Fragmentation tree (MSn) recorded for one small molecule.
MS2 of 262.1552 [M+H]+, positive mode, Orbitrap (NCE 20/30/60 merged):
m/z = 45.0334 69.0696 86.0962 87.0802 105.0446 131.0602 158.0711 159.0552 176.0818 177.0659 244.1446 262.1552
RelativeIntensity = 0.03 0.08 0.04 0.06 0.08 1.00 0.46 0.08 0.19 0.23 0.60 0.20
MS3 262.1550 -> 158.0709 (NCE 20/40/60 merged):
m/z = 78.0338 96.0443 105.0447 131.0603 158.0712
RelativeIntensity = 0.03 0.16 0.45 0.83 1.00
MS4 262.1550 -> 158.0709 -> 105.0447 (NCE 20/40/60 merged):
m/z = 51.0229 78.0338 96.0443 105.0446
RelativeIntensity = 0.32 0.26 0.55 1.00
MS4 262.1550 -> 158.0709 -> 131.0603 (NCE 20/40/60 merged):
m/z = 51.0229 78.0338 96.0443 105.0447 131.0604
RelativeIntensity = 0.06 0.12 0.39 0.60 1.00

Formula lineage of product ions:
C14H20N3O2+ -(C5H12O2)-> C9H8N3+ -(C3H3N)-> C6H5N2+
C14H20N3O2+ -(C5H12O2)-> C9H8N3+ -(CHN)-> C8H7N2+
Formula	C14H19N3O2
Smiles	CC(O)C(C)(C)NC(=O)Cc1cn2ccccc2n1
